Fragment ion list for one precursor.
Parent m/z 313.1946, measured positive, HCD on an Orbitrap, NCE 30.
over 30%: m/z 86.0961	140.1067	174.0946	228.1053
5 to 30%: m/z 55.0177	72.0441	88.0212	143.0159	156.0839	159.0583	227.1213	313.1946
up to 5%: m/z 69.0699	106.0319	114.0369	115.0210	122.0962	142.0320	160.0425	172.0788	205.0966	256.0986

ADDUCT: [M+H]+
FORMULA: C16H28N2O2S
SMILES: O=C(CCSCCC(=O)NC1CCCC1)NC1CCCC1
